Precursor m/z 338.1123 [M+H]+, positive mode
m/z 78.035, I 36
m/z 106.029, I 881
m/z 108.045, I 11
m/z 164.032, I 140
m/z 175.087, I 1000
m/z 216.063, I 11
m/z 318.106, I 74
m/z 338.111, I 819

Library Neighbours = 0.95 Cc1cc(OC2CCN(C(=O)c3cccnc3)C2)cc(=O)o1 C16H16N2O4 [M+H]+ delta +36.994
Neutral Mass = 337.1038
Candidate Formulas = C16H14F3N3O2 (+3.6 ppm), C11H23ClF2NO4P (+8.6 ppm), C8H22ClFN5O4P (-9.4 ppm); 71 CHNOPSFCl formulas within 10 ppm
Formula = C16H14F3N3O2
Fragments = 318.106 C16H14F2N3O2+; 175.087 C10H11N2O+; 164.032 C6H5F3NO+; 106.029 C6H4NO+
Smiles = c1cc(OC2CCN(C(=O)c3cccnc3)C2)ncc1C(F)(F)F
Instrument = Bruker timsTOF Pro 2
Collision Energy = 20 eV
